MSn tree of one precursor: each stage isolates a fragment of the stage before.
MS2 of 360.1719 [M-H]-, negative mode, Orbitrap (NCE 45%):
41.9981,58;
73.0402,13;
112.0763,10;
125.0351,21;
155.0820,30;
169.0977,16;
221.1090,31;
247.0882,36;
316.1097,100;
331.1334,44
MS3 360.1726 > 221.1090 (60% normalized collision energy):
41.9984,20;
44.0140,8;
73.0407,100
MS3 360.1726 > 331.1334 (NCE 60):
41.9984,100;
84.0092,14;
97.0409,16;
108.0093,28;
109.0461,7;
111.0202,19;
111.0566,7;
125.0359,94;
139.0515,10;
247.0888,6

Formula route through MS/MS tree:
C19H23FN3O3- -(C2H5)-> C17H18FN3O3-
What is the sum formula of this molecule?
C19H24FN3O3
Best-matching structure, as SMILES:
CCC1(CC)NC(=O)N(CC(=O)NC2CCCc3ccc(F)cc32)C1=O
